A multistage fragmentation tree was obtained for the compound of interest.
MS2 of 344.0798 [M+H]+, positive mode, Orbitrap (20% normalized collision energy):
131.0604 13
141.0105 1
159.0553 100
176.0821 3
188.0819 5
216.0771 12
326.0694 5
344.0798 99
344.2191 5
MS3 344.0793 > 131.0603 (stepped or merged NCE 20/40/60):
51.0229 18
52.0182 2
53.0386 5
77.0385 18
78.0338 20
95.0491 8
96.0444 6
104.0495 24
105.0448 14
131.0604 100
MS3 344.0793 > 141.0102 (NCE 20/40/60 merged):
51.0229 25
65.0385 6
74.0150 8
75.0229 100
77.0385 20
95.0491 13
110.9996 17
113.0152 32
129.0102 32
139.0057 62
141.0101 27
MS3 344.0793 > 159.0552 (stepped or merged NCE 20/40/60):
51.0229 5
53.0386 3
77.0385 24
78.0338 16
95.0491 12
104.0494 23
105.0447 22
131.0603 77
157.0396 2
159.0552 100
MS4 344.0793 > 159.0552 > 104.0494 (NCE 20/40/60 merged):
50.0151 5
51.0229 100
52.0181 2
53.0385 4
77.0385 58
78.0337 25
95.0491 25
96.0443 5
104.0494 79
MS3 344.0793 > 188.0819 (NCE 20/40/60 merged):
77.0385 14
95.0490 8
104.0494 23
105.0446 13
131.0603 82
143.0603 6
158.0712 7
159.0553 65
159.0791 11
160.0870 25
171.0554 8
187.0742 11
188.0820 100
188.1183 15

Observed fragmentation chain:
C17H15ClN3O3+ -(C9H8ClNO3)-> C8H7N2+
C17H15ClN3O3+ -(C10H9N3O2)-> C7H6ClO+
C17H15ClN3O3+ -(C8H8ClNO2)-> C9H7N2O+ -(C2HNO)-> C7H6N+
C17H15ClN3O3+ -(C7H5ClO2)-> C10H10N3O+
Candidate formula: C17H14ClN3O3. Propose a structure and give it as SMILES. O=C(COc1ccc(Cl)cc1)NCc1nccnc1-c1ccoc1.
